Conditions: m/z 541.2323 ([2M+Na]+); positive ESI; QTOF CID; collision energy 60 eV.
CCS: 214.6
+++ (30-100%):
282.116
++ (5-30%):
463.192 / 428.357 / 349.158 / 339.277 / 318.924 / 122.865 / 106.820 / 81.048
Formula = C15H17NO3
Rdbe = 8
